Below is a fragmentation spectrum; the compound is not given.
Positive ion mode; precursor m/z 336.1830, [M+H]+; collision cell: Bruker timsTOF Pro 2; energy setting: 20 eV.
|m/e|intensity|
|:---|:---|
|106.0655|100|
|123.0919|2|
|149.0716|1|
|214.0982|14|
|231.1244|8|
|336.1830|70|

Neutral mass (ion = [M+H]+): 336.1830 - 1.0073 = 335.1757 Da.
Exam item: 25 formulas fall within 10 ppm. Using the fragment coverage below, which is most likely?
C16H22FN5O2 -0.1 ppm, 100%
C17H26N3O2P -1.6 ppm, 94%
C19H21N5O +3.3 ppm, 100%
C16H25N5OS -6.7 ppm, 100%
Tied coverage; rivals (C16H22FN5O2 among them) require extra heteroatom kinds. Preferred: C19H21N5O, +3.3 ppm, RDBE 12.
Fragment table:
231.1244 C12H15N4O+, loss of C7H7N
214.0982 C12H12N3O+, loss of C7H10N2
106.0655 C7H8N+, loss of C12H14N4O
Identified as O=C(NCCc1ccncc1)NCCc1ccc(-n2cccn2)cc1 (molecular formula C19H21N5O).
